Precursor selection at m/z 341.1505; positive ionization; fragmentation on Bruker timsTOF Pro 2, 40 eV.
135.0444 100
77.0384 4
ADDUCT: [M+H]+
FORMULA: C19H20N2O4
FRAGMENTS: 135.0444 C8H7O2+; 77.0384 C6H5+
DIAGNOSTIC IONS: 135.0444 = methylenedioxybenzyl or methoxybenzoyl, 77.0384 = phenyl
GROUPS: urea; benzene ring
SMILES: CN(Cc1ccc2c(c1)OCO2)C(=O)NCC1Cc2ccccc2O1
NAME: 3-[(1,3-dioxaindan-5-yl)methyl]-1-[(2,3-dihydro-1-benzofuran-2-yl)methyl]-3-methylurea
